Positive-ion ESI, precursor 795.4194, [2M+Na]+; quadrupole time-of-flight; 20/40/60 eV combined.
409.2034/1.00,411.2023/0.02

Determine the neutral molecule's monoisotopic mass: 386.2140. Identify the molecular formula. C21H30N4OS. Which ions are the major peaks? 409.2034 C21H30N4NaOS+.
